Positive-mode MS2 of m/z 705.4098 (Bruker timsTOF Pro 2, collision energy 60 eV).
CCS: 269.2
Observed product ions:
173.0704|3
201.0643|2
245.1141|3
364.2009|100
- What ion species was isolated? [2M+Na]+
- Which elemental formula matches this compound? C20H27N3O2
- Best-matching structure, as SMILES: Cc1nc(C)c(CCC(=O)NC(C)C(C)(C)c2ccccc2)c(=O)[nH]1
- Common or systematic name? 3-(2,4-dimethyl-6-oxo-1,6-dihydropyrimidin-5-yl)-N-(3-methyl-3-phenylbutan-2-yl)propanamide
